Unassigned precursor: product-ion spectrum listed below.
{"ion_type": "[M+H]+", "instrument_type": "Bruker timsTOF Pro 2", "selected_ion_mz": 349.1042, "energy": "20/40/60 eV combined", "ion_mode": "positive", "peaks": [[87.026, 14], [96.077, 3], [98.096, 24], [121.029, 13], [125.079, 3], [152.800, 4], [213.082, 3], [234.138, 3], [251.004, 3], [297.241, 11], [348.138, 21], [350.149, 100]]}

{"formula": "C17H20N2O2S2", "smiles": "Cc1cc(NC(=O)C2CC2)sc1C(=O)N(C)C(C)c1cccs1"}
